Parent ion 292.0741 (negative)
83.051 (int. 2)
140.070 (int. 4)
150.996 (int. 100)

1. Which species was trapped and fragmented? [M-H]-
2. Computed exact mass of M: 293.0819
3. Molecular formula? C15H16ClNO3
4. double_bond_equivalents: 8
5. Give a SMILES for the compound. O=C(NCC(CO)C1CC1)c1oc2ccccc2c1Cl
6. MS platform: Bruker timsTOF Pro 2
7. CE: stepped 20/40/60 eV
8. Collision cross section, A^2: 170.7
